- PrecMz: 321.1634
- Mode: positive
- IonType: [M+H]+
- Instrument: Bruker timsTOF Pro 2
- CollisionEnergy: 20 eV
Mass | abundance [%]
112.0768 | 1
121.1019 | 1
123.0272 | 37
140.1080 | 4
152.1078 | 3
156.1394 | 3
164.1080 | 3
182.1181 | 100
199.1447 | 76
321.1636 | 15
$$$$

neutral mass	320.1558
precursor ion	C17H25N2O2S+
fragments	199.1447 C10H19N2O2+; 182.1181 C10H16NO2+; 152.1078 C9H14NO+; 140.1080 C8H14NO+; 123.0272 C7H7S+
formula	C17H24N2O2S
rdbe	7
groups	urea, piperidine, thiophene
smiles	O=C(NC1CC1c1ccsc1)N1CCC2(CCOCC2)CC1
name	rac-N-[(1R,2S)-2-(thiophen-3-yl)cyclopropyl]-3-oxa-9-azaspiro[5.5]undecane-9-carboxamide
